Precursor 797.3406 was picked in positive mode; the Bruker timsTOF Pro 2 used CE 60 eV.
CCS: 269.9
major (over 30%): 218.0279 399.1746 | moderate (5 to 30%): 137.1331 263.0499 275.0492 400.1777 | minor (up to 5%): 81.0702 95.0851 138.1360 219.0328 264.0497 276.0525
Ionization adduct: [2M+H]+. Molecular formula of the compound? C22H26N2O3S. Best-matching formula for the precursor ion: C44H53N4O6S2+. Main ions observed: 218.0279 C11H8NO2S+, 137.1331 C10H17+, 95.0851 C7H11+. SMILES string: CC1(C)CC2CC(C)(CN2C(=O)CN2c3cccc4cccc(c34)S2(=O)=O)C1.
